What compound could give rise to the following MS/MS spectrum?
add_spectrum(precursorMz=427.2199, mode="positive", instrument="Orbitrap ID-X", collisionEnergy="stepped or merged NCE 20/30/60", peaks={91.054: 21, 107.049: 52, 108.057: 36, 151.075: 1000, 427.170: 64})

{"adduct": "[M+H]+", "formula": "C20H26N8O3", "smiles": "CCn1nnc2c(N3CCN(C(=O)NCc4ccc(OC)c(OC)c4)CC3)ncnc21"}
